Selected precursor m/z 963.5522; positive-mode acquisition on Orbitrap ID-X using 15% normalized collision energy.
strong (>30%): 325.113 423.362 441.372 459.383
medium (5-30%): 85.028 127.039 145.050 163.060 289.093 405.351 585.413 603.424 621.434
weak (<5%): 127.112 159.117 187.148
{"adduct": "[M+H]+", "formula": "C48H82O19", "class": "Lipids and lipid-like molecules > Steroids and steroid derivatives > Steroidal glycosides", "name": "Mogroside III", "smiles": "CC(CCC(OC1OC(COC2OC(CO)C(O)C(O)C2O)C(O)C(O)C1O)C(C)(C)O)C1CCC2(C)C3CC=C4C(CCC(OC5OC(CO)C(O)C(O)C5O)C4(C)C)C3(C)C(O)CC12C", "reported_from": "Siraitia grosvenorii"}
